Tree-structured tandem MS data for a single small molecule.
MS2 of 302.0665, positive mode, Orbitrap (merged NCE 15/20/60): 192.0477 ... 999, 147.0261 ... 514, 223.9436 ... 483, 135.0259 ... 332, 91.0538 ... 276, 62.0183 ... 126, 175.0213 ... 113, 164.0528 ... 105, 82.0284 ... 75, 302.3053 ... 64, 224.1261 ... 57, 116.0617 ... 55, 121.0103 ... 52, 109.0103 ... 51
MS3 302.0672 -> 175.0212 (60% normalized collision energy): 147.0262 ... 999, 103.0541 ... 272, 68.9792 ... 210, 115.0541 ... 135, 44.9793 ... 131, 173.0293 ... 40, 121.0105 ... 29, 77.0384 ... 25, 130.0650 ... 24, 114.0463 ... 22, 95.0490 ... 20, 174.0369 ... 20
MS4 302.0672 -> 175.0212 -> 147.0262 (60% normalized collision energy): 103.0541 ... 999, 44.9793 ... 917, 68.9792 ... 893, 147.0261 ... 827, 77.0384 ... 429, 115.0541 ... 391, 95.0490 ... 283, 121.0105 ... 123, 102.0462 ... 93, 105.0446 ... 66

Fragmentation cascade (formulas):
C16H16NOS2+ -(C6H9NS)-> C10H7OS+ -(CO)-> C9H7S+
Adduct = [M+H]+
Formula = C16H15NOS2
Smiles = O=C1NCCC1(Sc1ccccc1)Sc1ccccc1
Name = 3,3-bis(phenylsulfanyl)-2-pyrrolidinone
